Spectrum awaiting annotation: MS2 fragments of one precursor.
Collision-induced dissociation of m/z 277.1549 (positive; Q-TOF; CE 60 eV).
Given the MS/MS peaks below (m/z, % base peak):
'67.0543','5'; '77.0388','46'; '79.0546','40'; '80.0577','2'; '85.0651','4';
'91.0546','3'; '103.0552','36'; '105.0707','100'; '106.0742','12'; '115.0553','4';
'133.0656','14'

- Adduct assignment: [M+H]+
- Molecular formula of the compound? C15H20N2O3
- Compound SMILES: O=C(NCC1CCCO1)NC1CCOc2ccccc21
